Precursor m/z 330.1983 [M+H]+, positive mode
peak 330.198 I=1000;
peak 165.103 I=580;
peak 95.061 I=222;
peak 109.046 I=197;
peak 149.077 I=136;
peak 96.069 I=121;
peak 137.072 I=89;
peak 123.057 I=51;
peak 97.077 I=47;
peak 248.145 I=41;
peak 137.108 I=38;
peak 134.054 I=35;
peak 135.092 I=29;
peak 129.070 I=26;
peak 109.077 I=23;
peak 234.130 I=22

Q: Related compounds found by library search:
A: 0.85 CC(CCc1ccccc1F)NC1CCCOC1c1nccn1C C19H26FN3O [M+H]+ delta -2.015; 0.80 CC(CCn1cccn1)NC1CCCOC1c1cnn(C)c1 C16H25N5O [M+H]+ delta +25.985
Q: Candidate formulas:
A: C19H24FN3O (+2.1 ppm), C11H28FN5O3S (+4.1 ppm), C14H24F5N3 (+6.0 ppm), C16H28FN3OS (-8.2 ppm); 24 CHNOPSFCl formulas within 10 ppm
Q: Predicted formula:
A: C19H24FN3O
Q: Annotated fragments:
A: 165.103 C9H13N2O+, 149.077 C10H10F+, 137.072 C7H9N2O+, 109.046 C7H6F+, 96.069 C5H8N2+
Q: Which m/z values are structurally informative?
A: 109.046 = fluorobenzyl
Q: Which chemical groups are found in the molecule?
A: secondary amine; benzene ring; imidazole; aryl fluoride
Q: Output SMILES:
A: Cn1ccnc1C1OCCCC1NC1CC(c2ccc(F)cc2)C1
Q: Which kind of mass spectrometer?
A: Bruker timsTOF Pro 2
Q: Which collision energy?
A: 20/40/60 eV combined
Q: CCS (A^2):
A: 179.6
